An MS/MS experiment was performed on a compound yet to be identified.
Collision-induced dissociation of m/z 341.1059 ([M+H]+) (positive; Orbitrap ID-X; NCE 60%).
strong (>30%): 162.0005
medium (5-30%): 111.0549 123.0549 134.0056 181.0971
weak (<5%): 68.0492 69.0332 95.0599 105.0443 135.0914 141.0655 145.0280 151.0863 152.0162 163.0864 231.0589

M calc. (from [M+H]+): 341.1059 - 1.0073 = 340.0986 Da
Candidate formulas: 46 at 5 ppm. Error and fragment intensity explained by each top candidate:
C10H19ClFN6O2P +1.9 ppm, 91%
C10H13FN10OS +2.3 ppm, 96%
C17H16N4O2S -2.3 ppm, 100%
C11H15F3N4O5 -2.4 ppm, 97%
The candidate C17H16N4O2S wins on explained fragment intensity; error -2.3 ppm, RDBE 12.
Assigned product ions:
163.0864 C9H11N2O+, loss of C8H6N2OS
162.0005 C8H4NOS+, loss of C9H13N3O
151.0863 C8H11N2O+, loss of C9H6N2OS
135.0914 C8H11N2+, loss of C9H6N2O2S
134.0056 C7H4NS+, loss of C10H13N3O2
123.0549 C6H7N2O+, loss of C11H10N2OS
111.0549 C5H7N2O+, loss of C12H10N2OS
69.0332 C4H5O+, loss of C13H12N4OS
Substructures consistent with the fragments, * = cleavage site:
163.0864 *CC(C*)Cn1nc(C)ccc1=O
162.0005 *C(=O)c1ccc2ncsc2c1
134.0056 *c1ccc2ncsc2c1
123.0549 *Cn1nc(C)ccc1=O
The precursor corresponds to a C17H16N4O2S species with structure Cc1ccc(=O)n(CC2CN(C(=O)c3ccc4ncsc4c3)C2)n1.
